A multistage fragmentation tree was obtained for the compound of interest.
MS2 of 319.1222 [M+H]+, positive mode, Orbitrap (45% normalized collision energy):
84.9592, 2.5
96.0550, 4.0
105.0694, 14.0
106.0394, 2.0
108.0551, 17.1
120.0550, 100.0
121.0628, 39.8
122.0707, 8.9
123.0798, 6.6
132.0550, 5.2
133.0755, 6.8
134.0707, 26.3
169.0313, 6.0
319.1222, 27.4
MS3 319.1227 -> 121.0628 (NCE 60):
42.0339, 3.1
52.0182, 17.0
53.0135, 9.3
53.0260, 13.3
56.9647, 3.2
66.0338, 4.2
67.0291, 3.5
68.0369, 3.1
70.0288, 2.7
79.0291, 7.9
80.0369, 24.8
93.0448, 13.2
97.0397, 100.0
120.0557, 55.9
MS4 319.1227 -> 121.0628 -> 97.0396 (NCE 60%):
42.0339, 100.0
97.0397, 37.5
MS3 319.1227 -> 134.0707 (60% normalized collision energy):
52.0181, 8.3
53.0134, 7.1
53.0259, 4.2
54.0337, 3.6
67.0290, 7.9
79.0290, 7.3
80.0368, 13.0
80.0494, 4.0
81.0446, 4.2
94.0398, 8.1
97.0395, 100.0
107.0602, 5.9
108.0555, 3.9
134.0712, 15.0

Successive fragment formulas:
C15H19N4O2S+ -(C9H12NO2S)-> C6H7N3+
C15H19N4O2S+ -(C8H11NO2S)-> C7H8N3+
{"formula": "C15H18N4O2S", "smiles": "Cc1ccc(C)c(S(=O)(=O)N2CC(Nc3ncccn3)C2)c1"}
